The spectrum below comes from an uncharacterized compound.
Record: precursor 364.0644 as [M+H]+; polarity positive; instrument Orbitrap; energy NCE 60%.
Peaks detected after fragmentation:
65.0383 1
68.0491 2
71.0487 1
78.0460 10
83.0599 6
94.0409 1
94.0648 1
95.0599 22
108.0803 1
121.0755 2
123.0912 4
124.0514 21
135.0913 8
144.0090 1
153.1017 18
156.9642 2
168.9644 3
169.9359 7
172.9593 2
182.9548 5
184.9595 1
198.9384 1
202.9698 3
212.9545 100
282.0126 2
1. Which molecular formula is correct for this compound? C16H18BrN3O2
2. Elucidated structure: COc1ccc(Br)c(C(=O)N2CC(Cn3cc(C)cn3)C2)c1
3. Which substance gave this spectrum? 1-{[1-(2-bromo-5-methoxybenzoyl)azetidin-3-yl]methyl}-4-methyl-1H-pyrazole
